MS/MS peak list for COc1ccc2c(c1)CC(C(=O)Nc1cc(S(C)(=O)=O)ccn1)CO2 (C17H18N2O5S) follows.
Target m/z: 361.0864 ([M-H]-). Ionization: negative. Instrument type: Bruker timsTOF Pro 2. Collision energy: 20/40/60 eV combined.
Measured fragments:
{"mz": [92.0370, 107.0608, 134.0367, 145.0335, 155.9994, 161.0242, 162.0318, 171.0231, 177.0556, 361.0857],
 "int": [15, 10, 14, 7, 16, 13, 52, 100, 61, 65]}
Collision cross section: 202.2
